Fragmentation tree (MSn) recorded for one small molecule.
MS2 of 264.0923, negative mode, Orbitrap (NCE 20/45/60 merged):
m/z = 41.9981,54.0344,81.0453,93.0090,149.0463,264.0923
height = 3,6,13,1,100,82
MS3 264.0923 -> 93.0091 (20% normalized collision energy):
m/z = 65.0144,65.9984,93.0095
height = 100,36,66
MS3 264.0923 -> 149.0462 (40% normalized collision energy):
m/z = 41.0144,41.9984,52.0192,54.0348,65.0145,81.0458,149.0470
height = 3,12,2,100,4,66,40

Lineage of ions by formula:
C11H14N5OS- -(C7H13N3S)-> C4HN2O-
adduct: [M-H]-
formula: C11H15N5OS
smiles: C(C)(C)Cc1nnc(NC(=O)c2ccnn2C)s1
